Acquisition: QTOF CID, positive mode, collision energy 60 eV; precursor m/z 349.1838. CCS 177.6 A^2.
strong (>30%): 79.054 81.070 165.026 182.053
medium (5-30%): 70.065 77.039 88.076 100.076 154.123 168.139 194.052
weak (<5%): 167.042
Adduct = [M+H]+
Formula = C18H22F2N4O
Smiles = Fc1cc2ncnc(NCC3(N4CCOCC4)CCCC3)c2cc1F
